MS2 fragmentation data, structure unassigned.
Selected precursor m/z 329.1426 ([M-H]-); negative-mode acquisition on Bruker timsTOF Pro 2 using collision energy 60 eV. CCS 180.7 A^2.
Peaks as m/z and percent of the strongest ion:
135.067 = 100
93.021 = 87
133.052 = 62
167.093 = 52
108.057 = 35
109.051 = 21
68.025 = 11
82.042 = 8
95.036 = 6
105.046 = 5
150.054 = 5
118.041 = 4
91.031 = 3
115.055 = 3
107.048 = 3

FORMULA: C17H19FN4O2
SMILES: COC1CC(c2ncn[nH]2)N(C(=O)CC=Cc2ccccc2F)C1
